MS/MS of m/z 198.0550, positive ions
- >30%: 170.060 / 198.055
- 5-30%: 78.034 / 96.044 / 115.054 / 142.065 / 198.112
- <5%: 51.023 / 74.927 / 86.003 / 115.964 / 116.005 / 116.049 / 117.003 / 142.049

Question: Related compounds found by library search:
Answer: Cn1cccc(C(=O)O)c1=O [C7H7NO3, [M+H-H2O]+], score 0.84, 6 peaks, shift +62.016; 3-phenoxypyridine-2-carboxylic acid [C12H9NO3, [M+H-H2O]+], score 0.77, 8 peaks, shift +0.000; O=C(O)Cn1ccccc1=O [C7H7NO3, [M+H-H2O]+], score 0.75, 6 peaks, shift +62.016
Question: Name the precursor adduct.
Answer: [M+H-H2O]+
Question: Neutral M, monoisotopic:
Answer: 215.0582
Question: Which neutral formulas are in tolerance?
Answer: C12H9NO3 (+0.2 ppm), C10H11F2NS (+1.2 ppm), C5H15ClN3O2P (-3.5 ppm), C7H10ClN5O (+4.2 ppm), C6H15Cl2N3O (-4.3 ppm); 6 CHNOPSFCl formulas within 5 ppm
Question: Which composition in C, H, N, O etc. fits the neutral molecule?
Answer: C12H9NO3
Question: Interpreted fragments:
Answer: 170.060 C11H8NO+; 142.065 C10H8N+; 96.044 C5H6NO+; 78.034 C5H4N+
Question: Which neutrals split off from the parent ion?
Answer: CO (carbon monoxide) to 170.060
Question: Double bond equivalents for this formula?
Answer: 9
Question: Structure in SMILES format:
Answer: O=C(O)c1ccccc1Oc1ccccn1
Question: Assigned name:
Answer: 2-(pyridin-2-yloxy)benzoic acid
Question: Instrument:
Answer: Orbitrap ID-X
Question: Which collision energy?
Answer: NCE 20/45/60 merged
